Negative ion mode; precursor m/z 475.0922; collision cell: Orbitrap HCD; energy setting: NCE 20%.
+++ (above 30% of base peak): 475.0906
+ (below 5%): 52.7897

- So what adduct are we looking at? [M-H]-
- Candidate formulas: C18H22F2N4O5S2 (-1.0 ppm), C12H20Cl2F2N10O4 (-4.1 ppm), C13H26Cl2F4N6S2 (+4.5 ppm); 227 CHNOPSFCl formulas within 5 ppm
- Best-fit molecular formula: C18H22F2N4O5S2
